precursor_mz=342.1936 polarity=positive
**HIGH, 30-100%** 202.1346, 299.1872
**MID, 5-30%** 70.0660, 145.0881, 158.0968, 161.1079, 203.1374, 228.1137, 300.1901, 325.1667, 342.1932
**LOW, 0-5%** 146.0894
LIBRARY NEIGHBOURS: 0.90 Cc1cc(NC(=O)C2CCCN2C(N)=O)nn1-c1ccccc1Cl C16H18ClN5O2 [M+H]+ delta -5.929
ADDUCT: [M+H]+
FORMULA: C18H23N5O2
NEUTRAL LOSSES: H3N (ammonia) to 325.1667, CHNO (isocyanic acid) to 299.1872
SMILES: Cc1cc(C)cc(-n2nc(NC(=O)C3CCCN3C(N)=O)cc2C)c1
INSTRUMENT: Bruker timsTOF Pro 2
COLLISION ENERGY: stepped 20/40/60 eV
CCS: 191.0
